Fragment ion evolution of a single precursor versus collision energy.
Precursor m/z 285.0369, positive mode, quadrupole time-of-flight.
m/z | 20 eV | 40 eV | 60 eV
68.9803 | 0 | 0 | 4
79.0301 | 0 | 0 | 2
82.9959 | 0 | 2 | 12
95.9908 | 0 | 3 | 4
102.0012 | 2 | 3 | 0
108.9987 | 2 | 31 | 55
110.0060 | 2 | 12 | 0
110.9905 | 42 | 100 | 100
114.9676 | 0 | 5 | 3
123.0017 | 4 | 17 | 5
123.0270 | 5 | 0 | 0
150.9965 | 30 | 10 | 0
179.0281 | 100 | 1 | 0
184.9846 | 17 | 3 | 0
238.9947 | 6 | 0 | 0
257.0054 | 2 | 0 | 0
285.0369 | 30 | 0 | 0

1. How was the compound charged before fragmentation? [M+H]+
2. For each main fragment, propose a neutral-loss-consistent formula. 184.9846 C6H5N2OS2+, 150.9965 C6H3N2OS+, 123.0017 C5H3N2S+, 82.9959 C4H3S+
3. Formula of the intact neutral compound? C11H12N2O3S2
4. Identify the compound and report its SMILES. CCOC(=O)C(C)Sc1nnc(-c2cccs2)o1
5. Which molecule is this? ethyl 2-{[5-(thiophen-2-yl)-1,3,4-oxadiazol-2-yl]sulfanyl}propanoate
